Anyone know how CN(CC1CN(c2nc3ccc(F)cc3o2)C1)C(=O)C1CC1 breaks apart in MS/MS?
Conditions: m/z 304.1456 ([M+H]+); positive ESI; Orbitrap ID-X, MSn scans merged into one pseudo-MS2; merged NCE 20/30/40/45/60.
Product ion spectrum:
236.119   100 C12H15FN3O+ / 304.146   99 C16H19FN3O2+ / 69.033   54 C4H5O+ / 205.077   52 C11H10FN2O+ / 44.049   38 C2H6N+ / 152.107   34 C9H14NO+ / 165.046   32 C8H6FN2O+ / 84.081   11 C5H10N+ / 83.029   10 / 134.040   9 / 137.027   8 C7H4FNO+ / 219.093   7 C12H12FN2O+ / 41.038   5 C3H5+ / 109.032   3 C6H4FN+ / 112.076   3 C6H10NO+ / 123.035   3 C6H4FN2+ / 107.029   3 / 111.024   2 / 193.077   2 C10H10FN2O+ / 188.050   2 C11H7FNO+
